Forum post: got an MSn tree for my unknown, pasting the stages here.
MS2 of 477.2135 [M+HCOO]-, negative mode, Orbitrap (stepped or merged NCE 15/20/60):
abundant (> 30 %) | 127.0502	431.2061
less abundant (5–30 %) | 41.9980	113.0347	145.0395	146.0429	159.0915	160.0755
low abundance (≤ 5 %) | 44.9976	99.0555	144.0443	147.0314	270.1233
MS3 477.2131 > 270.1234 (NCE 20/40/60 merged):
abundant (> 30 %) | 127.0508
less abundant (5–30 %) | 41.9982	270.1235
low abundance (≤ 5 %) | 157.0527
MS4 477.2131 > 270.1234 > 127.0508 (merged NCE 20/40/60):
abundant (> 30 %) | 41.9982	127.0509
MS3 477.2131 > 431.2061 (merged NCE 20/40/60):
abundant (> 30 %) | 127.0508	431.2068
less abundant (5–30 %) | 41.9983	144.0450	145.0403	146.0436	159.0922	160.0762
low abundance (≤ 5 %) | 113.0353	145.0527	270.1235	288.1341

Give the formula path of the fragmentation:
C26H29N4O5- -(C11H13NO3)-> C15H16N3O2- -(C10H9N)-> C5H7N2O2-
C26H29N4O5- -(CH2O2)-> C25H27N4O3-
formula	C25H28N4O3
smiles	CCC(NC(=O)c1cc2cc(OC)ccc2n1C)C(=O)NCCc1c[nH]c2ccccc12
